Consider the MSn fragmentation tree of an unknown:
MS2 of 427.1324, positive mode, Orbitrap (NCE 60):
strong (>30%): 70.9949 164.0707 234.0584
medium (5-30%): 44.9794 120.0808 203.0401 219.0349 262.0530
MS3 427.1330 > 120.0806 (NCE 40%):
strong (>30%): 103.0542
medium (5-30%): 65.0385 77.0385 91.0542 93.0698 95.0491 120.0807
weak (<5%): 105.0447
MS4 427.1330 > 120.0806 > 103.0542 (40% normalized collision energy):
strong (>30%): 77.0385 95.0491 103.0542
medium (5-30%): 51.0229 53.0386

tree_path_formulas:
C22H23N2O5S+ -(C14H13NO5S)-> C8H10N+ -(H3N)-> C8H7+
{"adduct": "[M+H]+", "formula": "C22H22N2O5S", "smiles": "COc1ccc(-c2nc(CC(=O)NC(Cc3ccccc3)C(=O)O)cs2)cc1OC"}
